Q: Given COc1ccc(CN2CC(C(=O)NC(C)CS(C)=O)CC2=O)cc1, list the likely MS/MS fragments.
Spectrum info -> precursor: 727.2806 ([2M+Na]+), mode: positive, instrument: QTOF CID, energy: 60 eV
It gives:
226.085  68 | 228.103  8 | 311.137  47 | 375.135  100
CCS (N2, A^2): 257.9
